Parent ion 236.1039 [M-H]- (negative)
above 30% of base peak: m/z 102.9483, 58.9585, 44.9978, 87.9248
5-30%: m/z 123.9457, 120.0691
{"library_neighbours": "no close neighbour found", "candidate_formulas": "C9H17F2N3S (+0.2 ppm), C11H15N3O3 (-0.7 ppm), C6H16ClN7O (+2.9 ppm)", "formula": "C11H15N3O3", "fragments": "120.0691 C7H8N2-; 44.9978 CHO2-", "smiles": "Cc1c(C2C(C(=O)O)CC(=O)N2C)cnn1C", "instrument": "Orbitrap ID-X", "collision_energy": "NCE 60"}
